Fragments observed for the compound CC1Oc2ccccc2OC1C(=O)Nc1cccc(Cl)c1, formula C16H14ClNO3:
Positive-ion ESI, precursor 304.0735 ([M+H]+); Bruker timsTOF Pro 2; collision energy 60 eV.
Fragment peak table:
high (> 30 %): 75.0234 [C6H3+] 77.0388 [C6H5+] 81.0336 [C5H5O+] 98.9997 109.0285 [C6H5O2+] 110.9998 [C6H4Cl+] 121.0287 [C7H5O2+] 130.0660 [C9H8N+]
